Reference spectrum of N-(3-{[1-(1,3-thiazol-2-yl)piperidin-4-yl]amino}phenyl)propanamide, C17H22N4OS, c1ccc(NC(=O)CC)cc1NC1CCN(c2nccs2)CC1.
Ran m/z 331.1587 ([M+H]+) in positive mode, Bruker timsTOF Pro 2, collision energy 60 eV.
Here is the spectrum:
113.0177 100
139.0332 19
86.0064 17
112.0221 5
99.0146 4
111.0018 4
95.0606 2
